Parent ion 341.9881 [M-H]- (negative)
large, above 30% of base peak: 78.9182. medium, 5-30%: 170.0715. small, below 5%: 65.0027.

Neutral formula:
C15H10BrN3O2
Write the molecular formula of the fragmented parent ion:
C15H9BrN3O2-
Formula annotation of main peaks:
78.9182 Br-, 65.0027 C4HO-
Q: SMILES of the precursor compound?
O=C(Nc1cnc(-c2ccccc2)nc1)c1ccc(Br)o1
MS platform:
Orbitrap ID-X
Energy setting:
NCE 60
